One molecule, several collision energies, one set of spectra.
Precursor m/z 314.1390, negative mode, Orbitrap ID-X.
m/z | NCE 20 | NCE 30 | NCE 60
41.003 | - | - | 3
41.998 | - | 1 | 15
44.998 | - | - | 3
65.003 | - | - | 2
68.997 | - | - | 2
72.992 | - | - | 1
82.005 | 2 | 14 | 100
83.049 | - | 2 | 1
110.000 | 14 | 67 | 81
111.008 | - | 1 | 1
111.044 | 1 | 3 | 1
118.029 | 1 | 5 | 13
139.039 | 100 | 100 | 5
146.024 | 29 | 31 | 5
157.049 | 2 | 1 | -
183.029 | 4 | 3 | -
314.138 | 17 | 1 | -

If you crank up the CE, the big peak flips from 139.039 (C7H7O3-) to 82.005 (C4H2O2-).
What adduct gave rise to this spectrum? [M-H]-
Can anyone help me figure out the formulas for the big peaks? 139.039 C7H7O3-; 118.029 C7H4NO-; 110.000 C5H2O3-; 82.005 C4H2O2-; 41.998 CNO-
Formula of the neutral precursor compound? C18H21NO4
Deduced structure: CCCCc1ccc(NC(=O)c2cc(=O)c(OCC)co2)cc1
